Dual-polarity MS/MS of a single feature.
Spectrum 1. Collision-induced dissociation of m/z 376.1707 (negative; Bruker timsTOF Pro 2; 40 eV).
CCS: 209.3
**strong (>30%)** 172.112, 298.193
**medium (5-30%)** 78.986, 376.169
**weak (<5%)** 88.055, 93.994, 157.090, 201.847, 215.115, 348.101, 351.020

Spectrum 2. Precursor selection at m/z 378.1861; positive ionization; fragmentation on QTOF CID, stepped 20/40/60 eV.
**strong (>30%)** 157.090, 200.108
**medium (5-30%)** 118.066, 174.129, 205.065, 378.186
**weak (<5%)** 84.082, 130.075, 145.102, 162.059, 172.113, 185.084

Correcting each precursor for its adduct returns 377.1780 from 376.1707 as [M-H]-; 377.1788 from 378.1861 as [M+H]+.
FORMULA: C19H27N3O3S
FRAGMENTS: from the [M+H]+ precursor, 200.108 C13H14NO+, 174.129 C12H16N+, 162.059 C6H12NO2S+, 157.090 C11H11N+, 118.066 C8H8N+
SMILES: CC(C)(C)c1ccc2cc(C(=O)NC3CCCN(S(C)(=O)=O)C3)[nH]c2c1
